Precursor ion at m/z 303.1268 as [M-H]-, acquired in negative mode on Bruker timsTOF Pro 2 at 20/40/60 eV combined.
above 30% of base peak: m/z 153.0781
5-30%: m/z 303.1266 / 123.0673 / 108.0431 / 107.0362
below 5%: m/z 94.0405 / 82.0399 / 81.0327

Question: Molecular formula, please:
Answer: C15H17FN4O2
Question: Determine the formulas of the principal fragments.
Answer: 153.0781 C6H9N4O-; 123.0673 C5H7N4-; 107.0362 C4H3N4-; 94.0405 C4H4N3-; 82.0399 C3H4N3-
Question: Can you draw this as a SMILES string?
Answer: O=C(CCc1ccccc1F)N1CCOC(c2nc[nH]n2)C1
